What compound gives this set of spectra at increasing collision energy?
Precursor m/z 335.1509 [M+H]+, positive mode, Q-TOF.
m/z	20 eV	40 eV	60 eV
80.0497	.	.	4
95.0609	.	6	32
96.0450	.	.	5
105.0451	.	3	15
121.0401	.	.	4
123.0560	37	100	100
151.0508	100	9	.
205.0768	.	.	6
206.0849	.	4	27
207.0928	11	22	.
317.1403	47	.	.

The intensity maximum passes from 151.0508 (C7H7N2O2+) at low energy to 123.0560 (C6H7N2O+) at high energy.
1. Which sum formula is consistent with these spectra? C19H18N4O2
2. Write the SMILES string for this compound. Cc1ccc(=O)n(CC(=O)Nc2ccccc2Nc2ccccc2)n1
